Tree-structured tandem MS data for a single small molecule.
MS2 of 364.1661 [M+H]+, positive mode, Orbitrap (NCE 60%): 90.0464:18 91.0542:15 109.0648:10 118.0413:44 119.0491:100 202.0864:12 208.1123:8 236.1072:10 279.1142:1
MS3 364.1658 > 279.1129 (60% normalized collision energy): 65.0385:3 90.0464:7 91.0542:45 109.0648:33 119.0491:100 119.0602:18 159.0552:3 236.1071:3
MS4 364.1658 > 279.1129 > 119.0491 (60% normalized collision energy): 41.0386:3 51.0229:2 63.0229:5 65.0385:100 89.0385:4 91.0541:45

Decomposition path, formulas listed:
C21H22N3O3+ -(C4H7NO)-> C17H15N2O2+ -(C9H8N2O)-> C8H7O+
- Suggest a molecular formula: C21H21N3O3
- Canonical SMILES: O=C(Nc1ccc2c(c1)C(=O)NCC2)c1ccc(CN2CCCC2=O)cc1
